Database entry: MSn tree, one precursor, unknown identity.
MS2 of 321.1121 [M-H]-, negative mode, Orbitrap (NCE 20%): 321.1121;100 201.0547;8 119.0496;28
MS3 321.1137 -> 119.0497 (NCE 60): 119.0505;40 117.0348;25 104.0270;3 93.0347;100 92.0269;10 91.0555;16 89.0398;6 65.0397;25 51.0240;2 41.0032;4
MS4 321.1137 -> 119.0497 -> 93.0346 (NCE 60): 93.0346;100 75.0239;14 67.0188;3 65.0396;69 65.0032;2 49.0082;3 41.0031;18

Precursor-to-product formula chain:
C20H17O4- -(C12H10O3)-> C8H7O- -(C2H2)-> C6H5O-
Give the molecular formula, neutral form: C20H18O4
Predicted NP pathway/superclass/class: Shikimates and Phenylpropanoids / Flavonoids / Chalcones
Proposed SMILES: CC1(C)C=Cc2c(ccc(C(=O)C=Cc3ccc(O)cc3)c2O)O1
Identity: Isobavachromene
